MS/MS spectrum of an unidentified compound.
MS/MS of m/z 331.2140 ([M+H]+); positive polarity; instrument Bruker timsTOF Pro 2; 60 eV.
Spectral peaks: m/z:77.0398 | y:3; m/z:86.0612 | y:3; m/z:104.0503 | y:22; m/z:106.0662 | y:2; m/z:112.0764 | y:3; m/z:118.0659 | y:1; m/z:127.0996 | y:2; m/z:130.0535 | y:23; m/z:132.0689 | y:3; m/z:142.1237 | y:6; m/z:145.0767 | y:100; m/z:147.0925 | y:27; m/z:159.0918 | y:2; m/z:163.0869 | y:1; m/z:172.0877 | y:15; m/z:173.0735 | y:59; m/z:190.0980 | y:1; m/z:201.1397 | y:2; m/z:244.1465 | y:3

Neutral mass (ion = [M+H]+): 331.2140 - 1.0073 = 330.2067 Da.
At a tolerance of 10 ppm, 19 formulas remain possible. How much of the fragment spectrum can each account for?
C11H26N10S +1.4 ppm, 44%
C18H26N4O2 +3.5 ppm, 79%
C23H26N2 -8.7 ppm, 67%
Checked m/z 172.0877 again - fits C10H10N3+ under C18H26N4O2, nothing fits under C23H26N2.
Fragment-based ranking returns C18H26N4O2; error = +3.5 ppm, RDBE = 8.
So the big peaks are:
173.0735 C10H9N2O+, loss of C8H18N2O
172.0877 C10H10N3+, loss of C8H17NO2
147.0925 C9H11N2+, loss of C9H16N2O2
145.0767 C9H9N2+, loss of C9H18N2O2
142.1237 C8H16NO+, loss of C10H11N3O
130.0535 C8H6N2+, loss of C10H21N2O2
Bond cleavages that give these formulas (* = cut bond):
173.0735 *C(=O)c1ccc2nc(C)n(C)c2c1
147.0925 *c1ccc2nc(C)n(C)c2c1
145.0767 *c1ccc2nc(C)n(C)c2c1
142.1237 *C(C)(C)CN1CCOCC1
The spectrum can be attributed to 1,2-dimethyl-N-[2-methyl-1-(morpholin-4-yl)propan-2-yl]-1H-1,3-benzodiazole-6-carboxamide, C18H26N4O2, Cc1nc2ccc(C(=O)NC(C)(C)CN3CCOCC3)cc2n1C.
